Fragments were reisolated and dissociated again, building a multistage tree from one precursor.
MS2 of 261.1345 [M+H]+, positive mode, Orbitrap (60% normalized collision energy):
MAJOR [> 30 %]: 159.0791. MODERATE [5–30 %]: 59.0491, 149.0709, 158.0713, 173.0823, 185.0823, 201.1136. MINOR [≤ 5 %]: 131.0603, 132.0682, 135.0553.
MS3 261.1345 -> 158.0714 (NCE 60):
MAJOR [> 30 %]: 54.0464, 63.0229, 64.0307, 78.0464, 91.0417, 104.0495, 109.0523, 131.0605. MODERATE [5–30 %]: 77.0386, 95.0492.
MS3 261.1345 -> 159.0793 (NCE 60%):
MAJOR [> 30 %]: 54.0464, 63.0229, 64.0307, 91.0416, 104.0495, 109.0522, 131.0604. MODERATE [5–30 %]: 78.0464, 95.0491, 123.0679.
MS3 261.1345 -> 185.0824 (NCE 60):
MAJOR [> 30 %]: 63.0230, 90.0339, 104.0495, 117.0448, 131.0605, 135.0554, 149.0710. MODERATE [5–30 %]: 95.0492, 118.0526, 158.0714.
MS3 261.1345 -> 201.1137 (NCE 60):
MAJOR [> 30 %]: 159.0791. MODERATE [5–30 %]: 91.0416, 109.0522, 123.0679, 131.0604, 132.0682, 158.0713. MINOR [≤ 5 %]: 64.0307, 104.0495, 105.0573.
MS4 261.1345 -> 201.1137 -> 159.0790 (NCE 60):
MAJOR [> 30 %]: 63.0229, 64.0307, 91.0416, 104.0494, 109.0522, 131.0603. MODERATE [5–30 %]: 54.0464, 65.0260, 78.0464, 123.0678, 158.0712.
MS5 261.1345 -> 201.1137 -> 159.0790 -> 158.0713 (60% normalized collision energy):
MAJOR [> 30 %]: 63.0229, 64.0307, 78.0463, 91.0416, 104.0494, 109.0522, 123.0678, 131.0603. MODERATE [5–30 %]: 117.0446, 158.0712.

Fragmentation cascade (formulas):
C13H17N4O2+ -(C4H9NO2)-> C9H8N3+
C13H17N4O2+ -(C4H8NO2)-> C9H9N3+
C13H17N4O2+ -(C3H8O2)-> C10H9N4+
C13H17N4O2+ -(C2H4O2)-> C11H13N4+ -(C2H4N)-> C9H9N3+ -(H)-> C9H8N3+
{"formula": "C13H16N4O2", "smiles": "COC(C)C(=O)NCc1ccnc(-n2ccnc2)c1"}
